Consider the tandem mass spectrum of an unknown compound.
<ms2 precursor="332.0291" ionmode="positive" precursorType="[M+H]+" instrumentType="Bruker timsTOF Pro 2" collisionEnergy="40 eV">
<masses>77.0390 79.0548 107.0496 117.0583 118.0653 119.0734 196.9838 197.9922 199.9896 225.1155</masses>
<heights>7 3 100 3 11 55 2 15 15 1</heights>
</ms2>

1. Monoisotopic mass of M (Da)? 331.0208
2. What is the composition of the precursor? C16H15BrNO2+
3. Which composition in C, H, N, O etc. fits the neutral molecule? C16H14BrNO2
4. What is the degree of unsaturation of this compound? 10
5. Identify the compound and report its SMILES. O=C(Cc1cccc(O)c1)N1CCc2cc(Br)ccc21
